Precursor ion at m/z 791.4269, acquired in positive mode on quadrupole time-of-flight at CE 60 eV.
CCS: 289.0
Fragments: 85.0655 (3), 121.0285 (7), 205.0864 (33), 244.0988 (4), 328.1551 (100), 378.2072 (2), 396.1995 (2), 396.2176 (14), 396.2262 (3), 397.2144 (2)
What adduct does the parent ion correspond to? [2M+H]+. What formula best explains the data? C24H29NO4. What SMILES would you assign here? COc1ccc(N(C(=O)c2ccc(OCC3CCCO3)cc2)C(C)C2CC2)cc1. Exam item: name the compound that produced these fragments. N-(1-cyclopropylethyl)-N-(4-methoxyphenyl)-4-[(oxolan-2-yl)methoxy]benzamide.
